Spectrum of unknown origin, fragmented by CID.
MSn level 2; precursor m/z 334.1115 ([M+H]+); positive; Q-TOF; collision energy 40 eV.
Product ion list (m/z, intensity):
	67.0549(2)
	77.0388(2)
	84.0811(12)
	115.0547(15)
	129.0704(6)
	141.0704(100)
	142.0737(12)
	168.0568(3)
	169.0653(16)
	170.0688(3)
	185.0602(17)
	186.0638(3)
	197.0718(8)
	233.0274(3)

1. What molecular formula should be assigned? C17H19NO4S
2. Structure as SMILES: O=S(=O)(NCC1CCCO1)c1ccc(Oc2ccccc2)cc1
